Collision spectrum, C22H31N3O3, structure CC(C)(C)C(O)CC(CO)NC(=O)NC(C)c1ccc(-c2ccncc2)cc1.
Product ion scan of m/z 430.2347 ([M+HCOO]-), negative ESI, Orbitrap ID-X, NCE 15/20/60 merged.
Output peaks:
430.235 <135> 384.229 <999> [C22H30N3O3-] 223.087 <59> [C14H11N2O-] 186.113 <138> [C9H16NO3-] 160.134 <95> [C8H18NO2-]
154.066 <50> [C11H8N-] 142.123 <55> [C8H16NO-] 44.998 <321> 41.998 <36> [CNO-]
